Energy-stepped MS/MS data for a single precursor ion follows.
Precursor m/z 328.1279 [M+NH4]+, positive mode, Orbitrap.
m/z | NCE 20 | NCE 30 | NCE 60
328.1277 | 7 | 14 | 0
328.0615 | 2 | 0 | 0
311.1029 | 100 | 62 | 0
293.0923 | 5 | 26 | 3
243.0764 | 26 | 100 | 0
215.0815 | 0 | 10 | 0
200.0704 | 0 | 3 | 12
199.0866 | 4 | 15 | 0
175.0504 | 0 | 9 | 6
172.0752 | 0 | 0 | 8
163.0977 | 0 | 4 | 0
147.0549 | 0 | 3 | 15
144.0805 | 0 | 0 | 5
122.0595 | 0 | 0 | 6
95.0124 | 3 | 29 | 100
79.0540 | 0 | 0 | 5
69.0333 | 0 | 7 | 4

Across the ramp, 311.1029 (C17H15N2O4+) is the base peak at the low end and 95.0124 (C5H3O2+) at the high end.
Based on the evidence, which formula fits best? C17H14N2O4
SMILES: Cc1ccc(NC(=O)c2ccco2)cc1NC(=O)c1ccco1
